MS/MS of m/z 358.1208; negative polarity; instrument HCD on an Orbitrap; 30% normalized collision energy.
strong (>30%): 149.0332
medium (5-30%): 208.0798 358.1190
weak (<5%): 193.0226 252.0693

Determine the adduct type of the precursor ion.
[M-H]-
Computed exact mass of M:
359.1279
Neutral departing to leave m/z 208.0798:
C5H5F3N2
Neutral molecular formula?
C16H20F3N3OS
Degree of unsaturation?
7
Annotated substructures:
amide, thiophene, pyrazole, trifluoromethyl
Can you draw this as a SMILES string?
CC(C)CC(C)c1sccc1NC(=O)c1cn(C)nc1C(F)(F)F
Compound:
Penthiopyrad
